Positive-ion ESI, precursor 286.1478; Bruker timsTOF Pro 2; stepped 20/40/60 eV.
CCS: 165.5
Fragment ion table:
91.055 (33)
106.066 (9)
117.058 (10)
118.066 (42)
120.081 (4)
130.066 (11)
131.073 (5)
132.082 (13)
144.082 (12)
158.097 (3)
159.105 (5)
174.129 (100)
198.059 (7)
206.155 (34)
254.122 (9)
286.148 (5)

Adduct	[M+H]+
Formula	C14H23NO3S
Name	2-(methanesulfonylmethyl)-N-(2-methoxypentyl)aniline
Smiles	CCCC(CNc1ccccc1CS(C)(=O)=O)OC
